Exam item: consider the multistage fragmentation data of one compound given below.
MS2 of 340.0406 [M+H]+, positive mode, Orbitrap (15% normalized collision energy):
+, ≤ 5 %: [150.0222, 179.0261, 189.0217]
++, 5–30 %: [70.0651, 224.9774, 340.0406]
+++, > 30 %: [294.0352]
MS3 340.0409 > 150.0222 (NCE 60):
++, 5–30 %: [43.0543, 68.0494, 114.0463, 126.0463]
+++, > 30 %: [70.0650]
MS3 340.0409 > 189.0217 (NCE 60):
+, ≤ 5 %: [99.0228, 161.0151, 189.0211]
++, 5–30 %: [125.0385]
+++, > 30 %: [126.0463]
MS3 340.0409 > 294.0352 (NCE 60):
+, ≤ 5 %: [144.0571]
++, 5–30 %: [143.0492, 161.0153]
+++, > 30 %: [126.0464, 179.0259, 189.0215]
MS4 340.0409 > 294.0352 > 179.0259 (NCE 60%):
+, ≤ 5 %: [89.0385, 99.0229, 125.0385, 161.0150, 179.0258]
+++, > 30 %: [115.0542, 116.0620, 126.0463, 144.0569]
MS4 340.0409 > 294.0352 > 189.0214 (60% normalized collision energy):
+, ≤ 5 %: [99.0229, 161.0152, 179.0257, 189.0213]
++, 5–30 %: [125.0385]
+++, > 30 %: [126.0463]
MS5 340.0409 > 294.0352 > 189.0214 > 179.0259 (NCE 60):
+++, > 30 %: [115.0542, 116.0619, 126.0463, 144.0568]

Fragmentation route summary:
C15H15ClNO4S+ -(C11H7ClO)-> C4H8NO3S+
C15H15ClNO4S+ -(CH2O2)-> C14H13ClNO2S+
Formula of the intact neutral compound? C15H14ClNO4S. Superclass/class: Naphthalene sulfonic acids and derivatives. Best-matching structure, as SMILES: c1ccc2cccc(Cl)c2c1S(=O)(=O)N1CCCC1C(=O)O.
